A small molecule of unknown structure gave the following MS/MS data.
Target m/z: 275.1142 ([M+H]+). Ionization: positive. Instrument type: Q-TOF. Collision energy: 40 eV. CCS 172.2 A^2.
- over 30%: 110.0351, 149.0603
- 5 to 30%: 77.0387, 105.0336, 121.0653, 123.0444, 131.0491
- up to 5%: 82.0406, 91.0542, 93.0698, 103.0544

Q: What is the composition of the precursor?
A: C13H15N4O3+
Q: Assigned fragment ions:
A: 149.0603 C9H9O2+; 123.0444 C7H7O2+; 121.0653 C8H9O+; 110.0351 C4H4N3O+; 77.0387 C6H5+
Q: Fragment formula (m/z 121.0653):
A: C8H9O+
Q: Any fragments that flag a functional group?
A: 91.0542 = benzyl/tropylium, 77.0387 = phenyl
Q: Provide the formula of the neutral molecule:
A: C13H14N4O3
Q: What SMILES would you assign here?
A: O=C(NCc1ccc2c(c1)OCCO2)Nc1cn[nH]c1
